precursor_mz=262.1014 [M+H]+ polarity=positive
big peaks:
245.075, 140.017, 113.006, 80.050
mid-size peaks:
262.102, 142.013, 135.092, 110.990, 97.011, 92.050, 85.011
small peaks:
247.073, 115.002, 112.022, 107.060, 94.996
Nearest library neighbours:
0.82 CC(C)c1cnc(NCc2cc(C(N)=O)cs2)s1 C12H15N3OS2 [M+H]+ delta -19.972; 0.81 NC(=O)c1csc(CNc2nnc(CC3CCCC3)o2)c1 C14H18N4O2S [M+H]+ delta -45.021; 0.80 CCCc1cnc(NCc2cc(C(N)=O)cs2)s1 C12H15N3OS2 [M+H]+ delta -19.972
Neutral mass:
261.0936
What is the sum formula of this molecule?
C13H15N3OS
Which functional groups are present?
amide, tertiary amine, pyridine, thiophene
Assigned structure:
CN(Cc1ccncc1)Cc1cc(C(N)=O)cs1
Instrument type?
Bruker timsTOF Pro 2
Energy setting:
stepped 20/40/60 eV
Collision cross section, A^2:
151.1
